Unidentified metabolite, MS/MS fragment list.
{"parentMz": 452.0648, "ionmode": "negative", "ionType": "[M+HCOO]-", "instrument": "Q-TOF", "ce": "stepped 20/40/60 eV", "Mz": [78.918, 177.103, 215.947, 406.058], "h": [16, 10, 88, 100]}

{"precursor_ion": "C19H20BrFN3O4-", "fragments": "406.058 C18H18BrFN3O2-; 215.947 C7H4BrFNO-; 177.103 C10H13N2O-; 78.918 Br-", "neutral_losses": "CH2O2 (formic acid from the adduct) to 406.058", "diagnostic_ions": "78.918 = bromide", "formula": "C18H19BrFN3O2", "rdbe": "10", "groups": "amide; urea; benzene ring; aryl fluoride; aryl bromide", "smiles": "CC(C)NC(=O)Nc1ccc(CNC(=O)c2ccc(F)cc2Br)cc1"}
